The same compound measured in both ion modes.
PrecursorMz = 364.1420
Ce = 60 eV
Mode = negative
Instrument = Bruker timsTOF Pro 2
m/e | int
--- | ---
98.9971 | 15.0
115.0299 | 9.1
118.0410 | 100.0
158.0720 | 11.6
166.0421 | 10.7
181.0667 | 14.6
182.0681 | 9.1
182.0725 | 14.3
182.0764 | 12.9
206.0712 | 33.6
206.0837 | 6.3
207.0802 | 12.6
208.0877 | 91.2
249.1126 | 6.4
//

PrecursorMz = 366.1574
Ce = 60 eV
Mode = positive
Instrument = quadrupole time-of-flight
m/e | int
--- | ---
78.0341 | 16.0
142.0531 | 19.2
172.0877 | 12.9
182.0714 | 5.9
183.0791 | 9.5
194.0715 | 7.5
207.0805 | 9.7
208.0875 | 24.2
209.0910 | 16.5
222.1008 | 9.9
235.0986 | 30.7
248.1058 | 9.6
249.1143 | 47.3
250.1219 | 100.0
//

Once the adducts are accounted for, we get 365.1493 from 364.1420 as [M-H]-; 365.1501 from 366.1574 as [M+H]+.
formula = C19H19N5O3
fragments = from the [M+H]+ precursor, 249.1143 C15H13N4+; 235.0986 C14H11N4+; 194.0715 C12H8N3+; 172.0877 C10H10N3+; 78.0341 C5H4N+
smiles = COC(=O)CNC(=O)c1cc(C2CC2)nc2c1c(C)nn2-c1ccccn1
